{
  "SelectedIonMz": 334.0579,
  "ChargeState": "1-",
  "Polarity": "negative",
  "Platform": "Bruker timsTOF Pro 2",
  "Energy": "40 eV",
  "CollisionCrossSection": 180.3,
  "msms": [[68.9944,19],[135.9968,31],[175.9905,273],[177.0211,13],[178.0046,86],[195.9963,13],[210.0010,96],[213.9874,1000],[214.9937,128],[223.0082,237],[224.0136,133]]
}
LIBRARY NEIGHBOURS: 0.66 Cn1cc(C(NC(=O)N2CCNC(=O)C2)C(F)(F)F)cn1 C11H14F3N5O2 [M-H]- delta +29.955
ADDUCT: [M-H]-
FORMULA: C13H13ClF3N3O2
SMILES: c1cc(Cl)ccc1C(NC(=O)N1CCNC(=O)C1)C(F)(F)F
